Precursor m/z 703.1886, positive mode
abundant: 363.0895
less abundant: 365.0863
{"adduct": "[2M+Na]+", "formula": "C17H16N4O2S", "instrument": "Bruker timsTOF Pro 2", "collision_energy": "40 eV", "ccs": "257.3"}
